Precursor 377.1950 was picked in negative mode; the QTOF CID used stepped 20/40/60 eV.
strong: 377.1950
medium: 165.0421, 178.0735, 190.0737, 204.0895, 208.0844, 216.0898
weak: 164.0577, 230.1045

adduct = [M-H]-
neutral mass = 378.2016
precursor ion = C17H25N6O4-
fragments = 230.1045 C11H12N5O-, 216.0898 C10H10N5O-, 208.0844 C8H10N5O2-, 204.0895 C9H10N5O-, 190.0737 C8H8N5O-, 178.0735 C7H8N5O-
formula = C17H26N6O4
rdbe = 8
groups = amide; aniline nitrogen; morpholine; pyrazole; pyrimidine
smiles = CC(C)OCC(=O)NCC1(C)CN(c2nc3c(cnn3C)c(=O)[nH]2)CCO1
